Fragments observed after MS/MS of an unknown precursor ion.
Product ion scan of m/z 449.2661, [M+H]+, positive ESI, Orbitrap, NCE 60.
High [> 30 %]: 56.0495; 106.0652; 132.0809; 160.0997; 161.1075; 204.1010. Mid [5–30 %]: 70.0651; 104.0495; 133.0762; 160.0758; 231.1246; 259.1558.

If [M+H]+ is correct, the neutral compound is 449.2661 - 1.0073 = 448.2588 Da.
Tolerance 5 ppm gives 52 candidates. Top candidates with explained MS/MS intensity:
C16H34FN10O2P +0.1 ppm, 100%
C25H32N6O2 +0.3 ppm, 100%
C22H33FN6O3 -2.2 ppm, 100%
C23H37N4O3P -3.4 ppm, 100%
C24H37ClN4O2 -3.7 ppm, 100%
Tie-break: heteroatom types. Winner C25H32N6O2 (+0.3 ppm, RDBE 13); runner-up C22H33FN6O3 needs more element kinds.
Proposed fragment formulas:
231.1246 C12H15N4O+, loss of C13H18N2O
161.1075 C10H13N2+, loss of C15H20N4O2
160.0997 C10H12N2+, loss of C15H21N4O2
160.0758 C10H10NO+, loss of C15H23N5O
132.0809 C9H10N+, loss of C16H23N5O2
106.0652 C7H8N+, loss of C18H25N5O2
56.0495 C3H6N+, loss of C22H27N5O2
Substructure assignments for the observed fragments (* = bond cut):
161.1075 *N1CCN(c2ccccc2)CC1
160.0997 *N1CCN(c2ccccc2)CC1
The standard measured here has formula C25H32N6O2 and structure c1(-n2nc(C(C)(C)C)cc2OCC(=O)N2CCN(c3ccccc3)CC2)nc(C)cc(C)n1.
